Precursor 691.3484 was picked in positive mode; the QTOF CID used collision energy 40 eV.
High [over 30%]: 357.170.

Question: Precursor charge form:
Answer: [2M+Na]+
Question: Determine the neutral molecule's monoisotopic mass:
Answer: 334.1794
Question: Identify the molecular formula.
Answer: C20H22N4O
Question: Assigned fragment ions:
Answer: 357.170 C20H22N4NaO+
